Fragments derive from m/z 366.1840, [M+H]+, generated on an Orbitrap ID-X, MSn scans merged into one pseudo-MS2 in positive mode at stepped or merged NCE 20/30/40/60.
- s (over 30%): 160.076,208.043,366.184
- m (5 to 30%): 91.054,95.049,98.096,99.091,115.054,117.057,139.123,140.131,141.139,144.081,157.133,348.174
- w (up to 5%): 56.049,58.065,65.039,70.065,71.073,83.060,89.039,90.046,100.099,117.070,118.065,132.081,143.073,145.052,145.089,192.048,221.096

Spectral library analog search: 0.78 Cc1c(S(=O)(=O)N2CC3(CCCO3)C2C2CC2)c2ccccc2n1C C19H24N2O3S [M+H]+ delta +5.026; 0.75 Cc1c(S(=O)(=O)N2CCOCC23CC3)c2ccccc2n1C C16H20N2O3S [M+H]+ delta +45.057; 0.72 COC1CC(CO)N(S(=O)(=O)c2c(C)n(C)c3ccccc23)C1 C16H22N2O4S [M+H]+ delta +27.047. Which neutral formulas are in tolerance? C18H27N3O3S (-1.6 ppm), C12H26F3N3O6 (-1.8 ppm), C11H27N9OS2 (-3.5 ppm); 26 CHNOPSFCl formulas within 5 ppm. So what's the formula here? C18H27N3O3S. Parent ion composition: C18H28N3O3S+. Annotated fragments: 208.043 C10H10NO2S+; 144.081 C10H10N+; 141.139 C8H17N2+. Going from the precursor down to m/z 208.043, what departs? C8H18N2O. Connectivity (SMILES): Cc1c(S(=O)(=O)N2CCN(CC(C)(C)O)CC2)c2ccccc2n1C.
